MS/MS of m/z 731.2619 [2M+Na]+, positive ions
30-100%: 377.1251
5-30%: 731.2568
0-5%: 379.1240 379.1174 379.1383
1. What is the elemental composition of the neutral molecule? C15H22N4O4S
2. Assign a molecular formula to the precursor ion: C30H44N8NaO8S2+
3. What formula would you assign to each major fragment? 377.1251 C15H22N4NaO4S+
4. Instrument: Bruker timsTOF Pro 2
5. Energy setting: stepped 20/40/60 eV
6. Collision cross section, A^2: 254.4
